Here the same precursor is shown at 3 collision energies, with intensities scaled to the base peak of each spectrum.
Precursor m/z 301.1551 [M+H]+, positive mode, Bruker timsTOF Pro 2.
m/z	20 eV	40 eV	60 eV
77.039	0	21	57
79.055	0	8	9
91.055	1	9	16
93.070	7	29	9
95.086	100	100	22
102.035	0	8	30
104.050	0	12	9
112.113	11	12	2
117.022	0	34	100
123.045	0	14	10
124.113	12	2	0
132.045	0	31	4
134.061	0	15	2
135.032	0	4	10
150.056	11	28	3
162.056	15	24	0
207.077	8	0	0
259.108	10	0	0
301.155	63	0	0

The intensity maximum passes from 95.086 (C7H11+) at low energy to 117.022 (C7H3NO+) at high energy.
1. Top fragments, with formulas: 162.056 C9H8NO2+; 150.056 C8H8NO2+; 135.032 C7H5NO2+; 134.061 C8H8NO+; 132.045 C8H6NO+; 124.113 C8H14N+; 123.045 C7H7O2+; 117.022 C7H3NO+
2. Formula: C17H20N2O3
3. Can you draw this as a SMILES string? COc1cc(OCC(=O)NC(C2CC2)C2CC2)ccc1C#N
